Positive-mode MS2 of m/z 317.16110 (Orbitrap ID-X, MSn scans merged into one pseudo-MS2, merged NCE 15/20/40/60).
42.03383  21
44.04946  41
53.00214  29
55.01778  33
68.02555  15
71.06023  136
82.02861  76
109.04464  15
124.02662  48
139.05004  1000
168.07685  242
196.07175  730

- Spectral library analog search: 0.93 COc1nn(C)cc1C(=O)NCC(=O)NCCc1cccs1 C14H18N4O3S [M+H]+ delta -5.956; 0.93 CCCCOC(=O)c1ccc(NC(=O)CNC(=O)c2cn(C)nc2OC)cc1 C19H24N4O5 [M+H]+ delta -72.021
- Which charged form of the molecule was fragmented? [M+H]+
- How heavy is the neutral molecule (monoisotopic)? 316.1535
- Formulas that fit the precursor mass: C15H28Cl2F2 (+0.7 ppm), C16H20N4O3 (+0.9 ppm), C13H24ClF3N2O (+2.8 ppm); 18 CHNOPSFCl formulas within 5 ppm
- Predicted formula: C16H20N4O3
- Which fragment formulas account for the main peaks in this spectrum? 196.07175 C8H10N3O3+; 168.07685 C7H10N3O2+; 139.05004 C6H7N2O2+; 82.02861 C4H4NO+; 71.06023 C3H7N2+
- Propose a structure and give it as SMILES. O(C)c1nn(C)cc1C(=O)NCC(=O)Nc1cccc(C)c1C
